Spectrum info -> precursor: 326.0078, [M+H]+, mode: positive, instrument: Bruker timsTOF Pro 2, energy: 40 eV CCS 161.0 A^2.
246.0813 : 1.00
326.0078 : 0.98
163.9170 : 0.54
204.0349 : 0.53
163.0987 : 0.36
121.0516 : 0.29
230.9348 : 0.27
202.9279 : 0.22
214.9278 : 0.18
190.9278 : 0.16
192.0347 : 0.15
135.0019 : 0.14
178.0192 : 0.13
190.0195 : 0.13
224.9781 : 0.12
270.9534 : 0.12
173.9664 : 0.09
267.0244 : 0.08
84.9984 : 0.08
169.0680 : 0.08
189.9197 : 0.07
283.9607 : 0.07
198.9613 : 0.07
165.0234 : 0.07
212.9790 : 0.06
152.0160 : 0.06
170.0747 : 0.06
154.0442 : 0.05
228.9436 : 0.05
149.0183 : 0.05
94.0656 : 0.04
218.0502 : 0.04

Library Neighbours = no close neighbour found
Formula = C11H12BrN5S
Smiles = n1nc(Sc2ncncc2Br)n2c1CCCCC2
